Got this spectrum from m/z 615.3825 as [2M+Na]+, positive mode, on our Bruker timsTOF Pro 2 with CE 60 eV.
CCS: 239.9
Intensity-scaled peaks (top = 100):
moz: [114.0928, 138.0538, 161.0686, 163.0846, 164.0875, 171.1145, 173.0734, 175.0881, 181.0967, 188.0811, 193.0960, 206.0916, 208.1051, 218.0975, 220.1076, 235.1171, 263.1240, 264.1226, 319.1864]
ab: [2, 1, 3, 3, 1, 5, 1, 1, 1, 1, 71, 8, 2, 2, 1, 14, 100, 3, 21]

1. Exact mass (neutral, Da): 296.1961
2. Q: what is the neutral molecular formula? C13H24N6O2
3. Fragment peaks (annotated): 319.1864 C13H24N6NaO2+, 263.1240 C11H15N6O2+, 161.0686 C7H10N2NaO+
4. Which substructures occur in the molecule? amide; methoxy; tertiary amine; pyrrolidine
5. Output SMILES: COCC1(C(N)=O)CCCN1Cc1nnnn1C(C)(C)C
